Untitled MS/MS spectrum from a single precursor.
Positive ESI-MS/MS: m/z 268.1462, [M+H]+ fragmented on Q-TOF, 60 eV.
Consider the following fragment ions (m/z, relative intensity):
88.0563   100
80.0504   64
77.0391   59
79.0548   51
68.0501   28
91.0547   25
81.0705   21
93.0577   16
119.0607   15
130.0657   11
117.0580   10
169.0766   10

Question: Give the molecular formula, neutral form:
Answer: C13H18FN3O2
Question: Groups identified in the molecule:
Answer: amide; tertiary amine; pyrrolidine
Question: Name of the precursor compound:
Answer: (2S,4R)-4-fluoro-1-[(4,5,6,7-tetrahydro-1,2-benzoxazol-3-yl)methyl]pyrrolidine-2-carboxamide
Question: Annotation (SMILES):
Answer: NC(=O)C1CC(F)CN1Cc1noc2c1CCCC2
